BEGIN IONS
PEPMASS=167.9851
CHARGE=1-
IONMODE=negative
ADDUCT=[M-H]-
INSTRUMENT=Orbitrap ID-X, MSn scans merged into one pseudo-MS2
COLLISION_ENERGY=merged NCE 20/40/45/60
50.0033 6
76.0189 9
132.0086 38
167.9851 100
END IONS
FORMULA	C7H4ClNO2
CLASS	Benzoxazolones
SMILES	Clc1ccc2oc(=O)[nH]c2c1
NAME	chlorzoxazone
